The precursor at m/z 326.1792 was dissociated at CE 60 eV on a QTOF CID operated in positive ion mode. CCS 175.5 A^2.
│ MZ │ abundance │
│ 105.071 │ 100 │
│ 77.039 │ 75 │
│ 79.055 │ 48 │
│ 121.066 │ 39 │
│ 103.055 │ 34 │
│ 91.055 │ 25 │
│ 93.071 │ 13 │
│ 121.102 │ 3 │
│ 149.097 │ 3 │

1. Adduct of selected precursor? [M+H]+
2. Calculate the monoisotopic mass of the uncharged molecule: 325.1712
3. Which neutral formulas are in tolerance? C17H25ClFN3 (-0.6 ppm), C17H27NO3S (+2.3 ppm), C12H28ClN5OS (+5.0 ppm), C11H28N5O2PS (+5.5 ppm), C10H21F6N5 (+5.6 ppm); 25 CHNOPSFCl formulas within 10 ppm
4. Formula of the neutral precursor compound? C17H27NO3S
5. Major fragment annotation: 121.066 C8H9O+, 105.071 C8H9+, 103.055 C8H7+, 79.055 C6H7+, 77.039 C6H5+
6. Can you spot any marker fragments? 91.055 = benzyl/tropylium; 77.039 = phenyl
7. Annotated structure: CCOc1cc(C)ccc1CNC1CCCCC1S(C)(=O)=O
